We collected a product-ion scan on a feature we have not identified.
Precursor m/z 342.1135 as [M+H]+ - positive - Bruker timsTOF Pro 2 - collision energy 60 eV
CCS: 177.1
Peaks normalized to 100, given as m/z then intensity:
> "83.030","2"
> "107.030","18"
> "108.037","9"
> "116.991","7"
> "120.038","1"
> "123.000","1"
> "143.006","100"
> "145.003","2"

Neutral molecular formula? C14H17ClFN5O2. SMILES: CN(CC1COCCO1)c1nnnn1Cc1ccc(F)c(Cl)c1.
